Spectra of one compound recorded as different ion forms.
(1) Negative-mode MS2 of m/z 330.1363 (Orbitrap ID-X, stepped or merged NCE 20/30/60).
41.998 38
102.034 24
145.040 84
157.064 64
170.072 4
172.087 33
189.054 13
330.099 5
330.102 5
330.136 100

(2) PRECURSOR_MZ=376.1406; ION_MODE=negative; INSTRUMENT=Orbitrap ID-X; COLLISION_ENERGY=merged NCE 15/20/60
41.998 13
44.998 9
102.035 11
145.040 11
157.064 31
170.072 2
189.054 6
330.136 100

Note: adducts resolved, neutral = 331.1436 from 330.1363 as [M-H]-, 331.1424 from 376.1406 as [M+HCOO]-.
FORMULA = C19H17N5O
FRAGMENTS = from the [M+HCOO]- precursor, 330.136 C19H16N5O-; 157.064 C9H7N3-; 145.040 C8H5N2O-; 102.035 C7H4N-; 41.998 CNO-
SMILES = Cn1c(CCNC(=O)c2cccc(C#N)c2)nnc1-c1ccccc1
